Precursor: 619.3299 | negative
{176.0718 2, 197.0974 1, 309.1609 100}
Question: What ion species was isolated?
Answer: [2M-H]-
Question: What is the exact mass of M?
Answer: 310.1681
Question: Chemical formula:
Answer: C19H22N2O2
Question: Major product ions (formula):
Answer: 309.1609 C19H21N2O2-
Question: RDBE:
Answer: 10
Question: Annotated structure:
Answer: Cc1cccc(N2CCN(C(=O)c3ccc(C)c(O)c3)CC2)c1
Question: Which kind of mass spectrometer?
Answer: Bruker timsTOF Pro 2
Question: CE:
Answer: stepped 20/40/60 eV
Question: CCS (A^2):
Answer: 250.8
